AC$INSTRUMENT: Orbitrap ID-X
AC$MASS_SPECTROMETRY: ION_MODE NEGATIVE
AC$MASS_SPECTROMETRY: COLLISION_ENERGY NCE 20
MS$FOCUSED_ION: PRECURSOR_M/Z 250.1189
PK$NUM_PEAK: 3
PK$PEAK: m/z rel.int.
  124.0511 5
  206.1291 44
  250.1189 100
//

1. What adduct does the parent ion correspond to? [M-H]-
2. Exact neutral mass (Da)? 251.1270
3. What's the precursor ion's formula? C12H16N3O3-
4. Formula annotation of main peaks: 206.1291 C11H16N3O-, 124.0511 C5H6N3O-
5. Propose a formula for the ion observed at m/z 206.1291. C11H16N3O-
6. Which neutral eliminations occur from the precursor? CO2 (carbon dioxide) to 206.1291
7. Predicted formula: C12H17N3O3
8. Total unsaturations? 6
9. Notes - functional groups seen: carboxylic acid; amide; piperidine; imidazole
10. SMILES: Cn1cnc(C(=O)N2CCCC(C)(C(=O)O)C2)c1
